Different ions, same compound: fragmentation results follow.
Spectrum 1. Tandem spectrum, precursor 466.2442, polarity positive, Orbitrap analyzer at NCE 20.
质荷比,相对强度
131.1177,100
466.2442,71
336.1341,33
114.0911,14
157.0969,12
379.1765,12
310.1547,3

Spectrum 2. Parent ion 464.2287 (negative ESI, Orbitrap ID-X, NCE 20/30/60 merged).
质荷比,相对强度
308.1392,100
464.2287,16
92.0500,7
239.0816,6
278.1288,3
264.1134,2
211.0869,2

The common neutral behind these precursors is 465.2369 from 466.2442 as [M+H]+; 465.2360 from 464.2287 as [M-H]-.
Formula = C25H31N5O4
Fragments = from the [M+H]+ precursor, 379.1765 C21H23N4O3+, 336.1341 C19H18N3O3+, 157.0969 C7H13N2O2+, 131.1177 C6H15N2O+, 114.0911 C6H12NO+
Smiles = c1cc(C(=O)C=Cc2cccc(N3CCOCC3)n2)ccc1NC(=O)NCCN1CCOCC1
